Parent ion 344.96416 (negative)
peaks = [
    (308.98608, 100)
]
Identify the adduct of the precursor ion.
[M+Cl]-
Identify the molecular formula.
C10H12Cl2N2O3S
Which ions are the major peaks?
308.98608 C10H11Cl2N2O3S-
Characteristic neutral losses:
ClH (hydrogen chloride) to 308.98608
Rings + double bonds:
5
Identify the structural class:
Benzenoids > Benzene and substituted derivatives > Benzenesulfonamides
Structure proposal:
c1(Cl)ccc(NC(=O)CCl)cc1S(=O)(=O)N(C)C
Instrument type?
Orbitrap ID-X
Which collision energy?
20% (normalized)
